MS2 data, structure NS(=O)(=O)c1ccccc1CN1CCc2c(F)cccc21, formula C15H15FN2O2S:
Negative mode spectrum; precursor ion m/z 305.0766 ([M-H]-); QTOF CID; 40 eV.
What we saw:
      m/z Rel. Int.       Ion
-----------------------------
 109.0470         2    C7H6F-
 134.0414       100   C8H5FN-
 136.0568        81   C8H7FN-
 138.0716         2   C8H9FN-
 141.0020        22  C6H5O2S-
 168.0122        11 C7H6NO2S-
 169.0189         6
 170.0276        15 C7H8NO2S-
 305.0792         3 C15H14FN2O2S-
Collision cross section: 170.2
